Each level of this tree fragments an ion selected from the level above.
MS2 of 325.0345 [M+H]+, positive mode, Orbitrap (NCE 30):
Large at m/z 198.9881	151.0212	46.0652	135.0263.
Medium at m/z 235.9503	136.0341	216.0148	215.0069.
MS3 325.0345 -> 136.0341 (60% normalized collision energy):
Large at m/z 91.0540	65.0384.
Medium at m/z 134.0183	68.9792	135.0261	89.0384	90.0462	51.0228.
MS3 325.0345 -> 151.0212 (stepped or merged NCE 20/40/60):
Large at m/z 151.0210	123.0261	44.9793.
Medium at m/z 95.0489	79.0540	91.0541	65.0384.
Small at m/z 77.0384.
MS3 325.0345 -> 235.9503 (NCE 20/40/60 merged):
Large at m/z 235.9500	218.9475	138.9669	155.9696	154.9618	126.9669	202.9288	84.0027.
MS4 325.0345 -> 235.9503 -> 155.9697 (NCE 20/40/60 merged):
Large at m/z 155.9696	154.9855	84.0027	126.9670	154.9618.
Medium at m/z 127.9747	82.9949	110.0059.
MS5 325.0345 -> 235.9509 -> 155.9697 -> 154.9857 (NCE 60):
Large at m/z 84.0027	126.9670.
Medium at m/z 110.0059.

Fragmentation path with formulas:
C10H17N2O4S3+ -(C2H9N2O4S2)-> C8H8S+
C10H17N2O4S3+ -(C4H11NO)-> C6H6NO3S3+ -(H2NO2S)-> C6H4OS2+
{"formula": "C10H16N2O4S3", "smiles": "CCNC1CC(C)S(=O)(=O)c2sc(S(N)(=O)=O)cc21", "name": "dorzolamide"}
